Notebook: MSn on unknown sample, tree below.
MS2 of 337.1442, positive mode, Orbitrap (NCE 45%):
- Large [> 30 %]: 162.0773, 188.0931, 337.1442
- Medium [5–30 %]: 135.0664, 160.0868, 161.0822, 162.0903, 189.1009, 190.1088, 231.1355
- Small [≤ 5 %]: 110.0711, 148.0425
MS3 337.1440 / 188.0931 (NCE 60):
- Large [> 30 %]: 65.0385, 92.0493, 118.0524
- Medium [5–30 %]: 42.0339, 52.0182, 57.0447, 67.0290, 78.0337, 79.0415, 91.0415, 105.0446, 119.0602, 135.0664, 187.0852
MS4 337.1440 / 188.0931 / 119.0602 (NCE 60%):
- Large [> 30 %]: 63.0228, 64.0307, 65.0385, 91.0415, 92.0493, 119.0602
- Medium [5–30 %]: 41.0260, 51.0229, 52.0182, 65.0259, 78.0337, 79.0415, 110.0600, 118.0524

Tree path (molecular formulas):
C14H21N6O2S+, minus C5H11NO2S gives C9H10N5+
Which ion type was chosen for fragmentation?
[M+H]+
MolecularFormula:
C14H20N6O2S
Deduced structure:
Cc1nnc2ccc(N3CC(CN(C)S(=O)(=O)C4CC4)C3)nn12
